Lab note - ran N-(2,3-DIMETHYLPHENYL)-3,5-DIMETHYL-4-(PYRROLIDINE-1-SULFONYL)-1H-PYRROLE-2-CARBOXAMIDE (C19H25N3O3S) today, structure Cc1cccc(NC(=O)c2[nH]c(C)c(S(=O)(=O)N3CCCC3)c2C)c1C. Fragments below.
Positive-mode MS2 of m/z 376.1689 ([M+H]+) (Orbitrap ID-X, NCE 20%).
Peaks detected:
strong (>30%): 122.0958 183.1011 376.1685
medium (5-30%): 72.0802 95.0850 229.1002 255.0795 305.0956
